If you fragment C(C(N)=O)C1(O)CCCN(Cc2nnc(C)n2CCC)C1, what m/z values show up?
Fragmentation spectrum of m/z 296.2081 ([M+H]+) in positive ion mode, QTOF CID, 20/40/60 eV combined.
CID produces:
peak	MZ	abundance (%)
1	171.114	100
2	296.208	28
3	112.077	23
4	136.077	19
5	153.103	19
6	96.082	12
7	124.076	10
8	126.103	10
9	82.066	6
10	108.082	6
11	110.097	4
12	81.070	4
Ion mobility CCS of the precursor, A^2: 169.1
